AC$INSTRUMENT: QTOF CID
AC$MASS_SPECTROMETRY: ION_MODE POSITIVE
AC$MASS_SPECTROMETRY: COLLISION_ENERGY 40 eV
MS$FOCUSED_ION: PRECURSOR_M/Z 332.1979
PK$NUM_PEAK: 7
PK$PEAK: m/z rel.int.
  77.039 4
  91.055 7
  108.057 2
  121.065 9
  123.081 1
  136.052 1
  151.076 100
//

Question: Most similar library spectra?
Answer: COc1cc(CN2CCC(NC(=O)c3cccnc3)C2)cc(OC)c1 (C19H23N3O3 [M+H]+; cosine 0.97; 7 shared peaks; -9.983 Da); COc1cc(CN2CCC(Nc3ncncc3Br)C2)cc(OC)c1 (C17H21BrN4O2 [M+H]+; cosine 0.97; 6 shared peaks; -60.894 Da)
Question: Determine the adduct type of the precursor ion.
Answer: [M+H]+
Question: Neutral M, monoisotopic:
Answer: 331.1896
Question: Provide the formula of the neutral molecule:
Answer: C18H25N3O3
Question: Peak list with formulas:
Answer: 151.076 C9H11O2+; 121.065 C8H9O+; 91.055 C7H7+; 77.039 C6H5+
Question: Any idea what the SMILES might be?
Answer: COc1cc(CNc2nnc(CC3CCCCC3)o2)cc(OC)c1
